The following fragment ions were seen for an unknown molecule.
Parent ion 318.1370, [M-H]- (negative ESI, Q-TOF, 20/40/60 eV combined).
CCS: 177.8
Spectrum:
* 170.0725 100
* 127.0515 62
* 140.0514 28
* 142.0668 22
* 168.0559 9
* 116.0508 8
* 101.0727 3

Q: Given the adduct [M-H]-, what is the neutral mass? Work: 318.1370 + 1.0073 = 319.1443 Da.
Accurate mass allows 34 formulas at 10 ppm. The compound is C15H18FN5O2 (-0.6 ppm, 9 rings plus double bonds).
Can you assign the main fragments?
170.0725 C10H8N3-, loss of C5H9FN2O2
168.0559 C10H6N3-, loss of C5H11FN2O2
142.0668 C10H8N-, loss of C5H9FN4O2
127.0515 C5H7N2O2-, loss of C10H10FN3
Annotated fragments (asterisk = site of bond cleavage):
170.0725 *Nc1ccnn1Cc1ccccc1*
168.0559 *Nc1ccnn1Cc1ccccc1*
127.0515 *C(=O)NCCNC(C)=O
Everything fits CC(=O)NCCNC(=O)Nc1ccnn1Cc1ccccc1F, a C15H18FN5O2 molecule.
Remember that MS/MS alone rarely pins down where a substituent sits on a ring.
